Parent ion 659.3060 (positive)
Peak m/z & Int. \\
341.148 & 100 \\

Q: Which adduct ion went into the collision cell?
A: [2M+Na]+
Q: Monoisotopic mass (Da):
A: 318.1580
Q: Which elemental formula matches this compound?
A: C17H22N2O4
Q: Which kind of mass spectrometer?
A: Bruker timsTOF Pro 2
Q: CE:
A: 20 eV
Q: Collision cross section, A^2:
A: 268.4
